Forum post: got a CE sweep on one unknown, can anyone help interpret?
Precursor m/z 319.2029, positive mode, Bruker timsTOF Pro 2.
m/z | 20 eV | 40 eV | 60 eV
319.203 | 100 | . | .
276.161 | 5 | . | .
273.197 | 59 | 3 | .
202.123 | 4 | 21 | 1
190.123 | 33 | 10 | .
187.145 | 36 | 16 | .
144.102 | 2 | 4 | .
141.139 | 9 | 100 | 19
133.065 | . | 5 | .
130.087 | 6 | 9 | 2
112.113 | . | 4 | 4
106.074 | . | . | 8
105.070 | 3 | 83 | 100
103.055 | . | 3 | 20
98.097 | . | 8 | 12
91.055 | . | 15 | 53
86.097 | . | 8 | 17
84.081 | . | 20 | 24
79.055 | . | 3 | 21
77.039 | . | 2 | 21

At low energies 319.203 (C18H27N2O3+) dominates the spectrum; 105.070 (C8H9+) does so at high energies.
1. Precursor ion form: [M+H]+
2. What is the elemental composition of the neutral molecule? C18H26N2O3
3. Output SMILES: CCC(C(=O)O)N1CCCN(C(=O)CCc2ccccc2)CC1
4. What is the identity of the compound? 2-[4-(3-phenylpropanoyl)-1,4-diazepan-1-yl]butanoic acid
